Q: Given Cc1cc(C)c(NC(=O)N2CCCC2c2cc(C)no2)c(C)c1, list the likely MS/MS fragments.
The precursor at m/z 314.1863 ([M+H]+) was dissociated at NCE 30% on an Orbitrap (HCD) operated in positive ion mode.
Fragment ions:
strong (>30%): 70.0648 [C4H8N+] 112.0754 [C6H10NO+] 124.0755 [C7H10NO+] 153.1021 [C8H13N2O+]
medium (5-30%): 67.0539 82.0285 [C4H4NO+] 84.0441 [C4H6NO+] 96.0805 [C6H10N+] 108.0805 [C7H10N+] 111.0804 125.1073 [C7H13N2+] 136.0756 [C8H10NO+] 136.0997 [C8H12N2+] 179.0815 [C9H11N2O2+] 273.1609 314.1871 [C18H24N3O2+]
weak (<5%): 81.0696 84.0807 [C5H10N+] 95.0489 [C6H7O+]
